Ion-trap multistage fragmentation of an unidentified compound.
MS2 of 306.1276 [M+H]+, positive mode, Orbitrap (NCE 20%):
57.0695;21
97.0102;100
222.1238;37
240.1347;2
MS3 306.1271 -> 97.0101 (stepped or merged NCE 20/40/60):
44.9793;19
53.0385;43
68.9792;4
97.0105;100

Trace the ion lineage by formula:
C15H20N3O2S+ -(C10H15N3O2)-> C5H5S+
formula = C15H19N3O2S
smiles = CC(C)(C)c1noc(C2CC(=O)N(Cc3cccs3)C2)n1
